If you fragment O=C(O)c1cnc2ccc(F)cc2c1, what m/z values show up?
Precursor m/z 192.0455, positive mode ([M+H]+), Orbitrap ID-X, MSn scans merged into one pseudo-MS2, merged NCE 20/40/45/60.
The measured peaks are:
mz	Int.	ion
75.0228	0.11
83.0291	0.08
99.0230	0.13
100.0182	0.08
109.0448	0.42	C7H6F+
119.0491	0.08
126.0338	0.07	C9H4N+
128.0494	0.23	C9H6N+
135.0479	0.08
136.0558	0.13
146.0401	0.37	C9H5FN+
148.0557	0.78	C9H7FN+
164.0507	0.90	C9H7FNO+
192.0455	1.00	C10H7FNO2+
